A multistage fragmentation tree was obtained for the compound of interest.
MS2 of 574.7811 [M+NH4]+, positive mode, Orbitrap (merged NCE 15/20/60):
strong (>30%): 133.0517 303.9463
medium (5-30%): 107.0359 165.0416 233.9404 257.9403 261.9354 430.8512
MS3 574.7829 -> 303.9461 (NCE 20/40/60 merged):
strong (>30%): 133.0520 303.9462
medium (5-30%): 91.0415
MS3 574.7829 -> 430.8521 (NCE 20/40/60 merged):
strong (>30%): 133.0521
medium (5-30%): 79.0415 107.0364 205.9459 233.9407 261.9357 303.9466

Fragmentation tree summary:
C9H10I3N2O3+ -(H3I2N)-> C9H7INO3+
C9H10I3N2O3+ -(H3IN)-> C9H7I2NO3+
Suggest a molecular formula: C9H6I3NO3. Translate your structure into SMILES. Ic1cc(I)c(C(=O)O)c(I)c1NC(C)=O. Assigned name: Acetrizoic acid.
